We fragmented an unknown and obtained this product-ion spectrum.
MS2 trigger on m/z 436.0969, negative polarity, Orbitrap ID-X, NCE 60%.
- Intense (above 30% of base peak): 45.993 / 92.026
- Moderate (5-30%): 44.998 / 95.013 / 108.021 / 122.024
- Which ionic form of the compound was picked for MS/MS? [M+HCOO]-
- Formula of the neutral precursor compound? C21H17N3O3S
- Detected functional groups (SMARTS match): amide, nitro, benzene ring, indole, thiophene
- Structure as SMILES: CN(C(=O)c1ccccc1[N+](=O)[O-])C(c1cccs1)c1c[nH]c2ccccc12
